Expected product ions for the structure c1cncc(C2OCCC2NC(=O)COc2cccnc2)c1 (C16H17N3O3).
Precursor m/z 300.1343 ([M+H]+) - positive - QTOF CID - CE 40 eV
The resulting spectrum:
78.0343 | 265 <C5H4N+>; 92.0496 | 255 <C6H6N+>; 93.0576 | 183 <C6H7N+>; 96.0446 | 999 <C5H6NO+>; 108.0448 | 277 <C6H6NO+>; 118.0655 | 346 <C8H8N+>; 119.0700 | 206; 120.0808 | 263 <C8H10N+>; 130.0654 | 186 <C9H8N+>; 131.0506 | 131 <C9H7O+>; 135.0557 | 550 <C7H7N2O+>; 136.0628 | 384 <C7H8N2O+>; 146.0603 | 109 <C9H8NO+>; 147.0674 | 136 <C9H9NO+>; 147.0919 | 201 <C9H11N2+>; 148.0759 | 878 <C9H10NO+>; 163.0865 | 116 <C9H11N2O+>; 175.0869 | 403 <C10H11N2O+>; 177.1022 | 131 <C10H13N2O+>; 178.0737 | 197 <C9H10N2O2+>
CCS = 161.6
